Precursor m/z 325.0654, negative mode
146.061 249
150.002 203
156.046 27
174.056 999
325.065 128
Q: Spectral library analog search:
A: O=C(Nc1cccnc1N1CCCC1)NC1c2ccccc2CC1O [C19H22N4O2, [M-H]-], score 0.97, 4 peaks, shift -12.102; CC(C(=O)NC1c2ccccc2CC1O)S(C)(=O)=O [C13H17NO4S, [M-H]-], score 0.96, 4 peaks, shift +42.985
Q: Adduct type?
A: [M-H]-
Q: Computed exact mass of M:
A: 326.0725
Q: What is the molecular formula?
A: C17H14N2O3S
Q: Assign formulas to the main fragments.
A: 174.056 C10H8NO2-, 150.002 C7H4NOS-, 146.061 C9H8NO-
Q: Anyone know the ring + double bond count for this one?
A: 12
Q: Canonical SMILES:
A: O=C(NC1c2ccccc2CC1O)c1cnc(-c2ccco2)s1
Q: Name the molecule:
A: 2-(furan-2-yl)-N-[(1S,2R)-2-hydroxy-2,3-dihydro-1H-inden-1-yl]-1,3-thiazole-5-carboxamide
Q: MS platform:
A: Bruker timsTOF Pro 2
Q: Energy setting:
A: 20 eV
Q: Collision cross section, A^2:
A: 189.5
